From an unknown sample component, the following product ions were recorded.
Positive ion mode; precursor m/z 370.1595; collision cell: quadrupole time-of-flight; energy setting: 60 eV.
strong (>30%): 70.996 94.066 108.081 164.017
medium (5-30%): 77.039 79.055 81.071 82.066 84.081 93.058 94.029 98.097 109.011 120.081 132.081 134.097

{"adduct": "[M+H]+", "precursor_ion": "C20H24N3O2S+", "fragments": "164.017 C8H6NOS+, 120.081 C8H10N+, 108.081 C7H10N+, 94.066 C6H8N+, 79.055 C6H7+", "formula": "C20H23N3O2S", "smiles": "Cn1cccc1C1CCCCCN1C(=O)Cc1csc(-c2ccoc2)n1"}
